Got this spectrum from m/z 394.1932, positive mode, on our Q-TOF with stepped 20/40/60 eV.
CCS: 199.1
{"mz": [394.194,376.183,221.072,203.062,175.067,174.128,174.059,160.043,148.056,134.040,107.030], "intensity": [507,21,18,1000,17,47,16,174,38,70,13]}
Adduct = [M+H]+
Neutral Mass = 393.1853
Precursor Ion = C23H25FN3O2+
Fragments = 203.062 C11H8FN2O+, 174.128 C12H16N+, 160.043 C9H5FN2+
Formula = C23H24FN3O2
Smiles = C1C(CO)C(c2ccccc2)CCN1C(=O)c1cc(C)n(-c2ccc(F)cc2)n1
